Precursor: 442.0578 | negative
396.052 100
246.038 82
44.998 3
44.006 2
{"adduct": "[M+HCOO]-", "candidate_formulas": "C18H14F3NO4S (+0.1 ppm), C11H18ClF2NO10 (+2.2 ppm), C15H15F4NO5S (-2.8 ppm); 92 CHNOPSFCl formulas within 5 ppm", "formula": "C18H14F3NO4S", "precursor_ion": "C19H15F3NO6S-", "smiles": "c1cc(C(=O)NCC(O)c2ccc(-c3cccs3)o2)ccc1OC(F)(F)F", "instrument": "Orbitrap ID-X", "collision_energy": "20% (normalized)"}
